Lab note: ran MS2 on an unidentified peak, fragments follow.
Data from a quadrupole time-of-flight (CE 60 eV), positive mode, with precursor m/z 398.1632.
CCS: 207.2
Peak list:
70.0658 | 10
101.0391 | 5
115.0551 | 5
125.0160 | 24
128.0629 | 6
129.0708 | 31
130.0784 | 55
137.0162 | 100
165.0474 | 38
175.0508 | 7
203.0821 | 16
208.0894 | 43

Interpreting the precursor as [M+H]+ gives M = 398.1632 - 1.0073, i.e. 397.1559 Da.
107 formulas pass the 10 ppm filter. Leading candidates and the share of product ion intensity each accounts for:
C22H24ClN3O2 +0.6 ppm, 100%
C17H21F2N5O4 -0.6 ppm, 100%
C21H24N3O3P +1.0 ppm, 100%
C17H25Cl2N7 +2.7 ppm, 100%
The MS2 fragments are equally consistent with C22H24ClN3O2 and with C17H25Cl2N7; C22H24ClN3O2 is the formula (+0.6 ppm, RDBE 12).
Main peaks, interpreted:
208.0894 C12H15ClN+, loss of C10H10N2O2
165.0474 C10H10Cl+, loss of C12H15N3O2
137.0162 C8H6Cl+, loss of C14H19N3O2
130.0784 C10H10+, loss of C12H15ClN3O2
129.0708 C10H9+, loss of C12H16ClN3O2
Structural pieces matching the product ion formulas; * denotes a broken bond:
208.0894 *CN1CCC(c2ccc(Cl)cc2)CC1
On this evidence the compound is 2-{[4-(4-chlorophenyl)piperidin-1-yl]methyl}-1-ethyl-1H-1,3-benzodiazole-5-carboxylic acid (C22H24ClN3O2), SMILES CCn1c(CN2CCC(c3ccc(Cl)cc3)CC2)nc2cc(C(=O)O)ccc21.
